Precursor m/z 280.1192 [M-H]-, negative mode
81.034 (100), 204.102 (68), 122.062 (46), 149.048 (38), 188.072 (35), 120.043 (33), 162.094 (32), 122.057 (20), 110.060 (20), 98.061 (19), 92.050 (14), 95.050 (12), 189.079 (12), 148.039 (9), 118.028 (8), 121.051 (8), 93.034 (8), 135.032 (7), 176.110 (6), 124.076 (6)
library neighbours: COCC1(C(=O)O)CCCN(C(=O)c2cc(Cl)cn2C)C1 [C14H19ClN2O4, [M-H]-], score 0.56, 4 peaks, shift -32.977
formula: C14H19NO5
fragments: 204.102 C12H14NO2-, 188.072 C11H10NO2-, 149.048 C8H7NO2-, 122.062 C7H8NO-, 81.034 C5H5O-
smiles: c12ccoc1CCN(C(=O)CC(C)(C)OC)C2C(=O)O
instrument: Bruker timsTOF Pro 2
collision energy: 40 eV
ccs: 165.9
